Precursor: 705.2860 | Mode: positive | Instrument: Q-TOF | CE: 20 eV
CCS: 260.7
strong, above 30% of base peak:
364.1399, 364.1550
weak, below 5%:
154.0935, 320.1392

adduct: [2M+Na]+
formula: C17H19N5O3
groups: amide; urea; benzene ring; furan; pyrazole
smiles: CN(C)C(=O)NCCNC(=O)c1c[nH]nc1-c1cc2ccccc2o1
